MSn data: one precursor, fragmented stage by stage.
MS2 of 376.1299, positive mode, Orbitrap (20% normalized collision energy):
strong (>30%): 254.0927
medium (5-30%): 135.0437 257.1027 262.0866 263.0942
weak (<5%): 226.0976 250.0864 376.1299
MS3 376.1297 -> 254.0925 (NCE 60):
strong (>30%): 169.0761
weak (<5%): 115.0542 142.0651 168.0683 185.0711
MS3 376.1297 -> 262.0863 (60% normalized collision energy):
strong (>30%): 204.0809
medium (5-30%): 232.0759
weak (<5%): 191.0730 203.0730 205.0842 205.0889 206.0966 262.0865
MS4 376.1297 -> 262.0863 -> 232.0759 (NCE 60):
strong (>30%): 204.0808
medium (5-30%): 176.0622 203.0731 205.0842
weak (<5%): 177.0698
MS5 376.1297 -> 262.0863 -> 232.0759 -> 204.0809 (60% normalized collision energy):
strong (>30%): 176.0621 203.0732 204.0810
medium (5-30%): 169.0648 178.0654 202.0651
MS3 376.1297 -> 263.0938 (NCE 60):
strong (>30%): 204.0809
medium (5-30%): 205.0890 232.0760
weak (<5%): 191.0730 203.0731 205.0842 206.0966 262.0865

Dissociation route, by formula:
C21H18N3O4+ -(C7H6O2)-> C14H12N3O2+
C21H18N3O4+ -(C4H6N2O2)-> C17H12NO2+ -(CH2O)-> C16H10NO+ -(CO)-> C15H10N+
C21H18N3O4+ -(C4H5N2O2)-> C17H13NO2+
Ionization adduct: [M+H]+. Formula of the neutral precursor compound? C21H17N3O4. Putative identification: Nortadalafil. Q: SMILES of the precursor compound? O=C1NCC(=O)N2C1Cc1c([nH]c3ccccc13)C2c1ccc2c(c1)OCO2.
